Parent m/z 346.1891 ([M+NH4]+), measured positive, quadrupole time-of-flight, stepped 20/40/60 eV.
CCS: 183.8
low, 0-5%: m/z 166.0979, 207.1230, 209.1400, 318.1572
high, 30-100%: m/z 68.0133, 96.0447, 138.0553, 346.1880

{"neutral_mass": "328.1569", "formula": "C14H24N4O3S", "groups": "tertiary amine; sulfonamide; pyrrolidine; pyrazole", "smiles": "CCn1cc(S(=O)(=O)NC2CCOCC2N2CCCC2)cn1", "name": "1-ethyl-N-[3-(pyrrolidin-1-yl)oxan-4-yl]-1H-pyrazole-4-sulfonamide"}
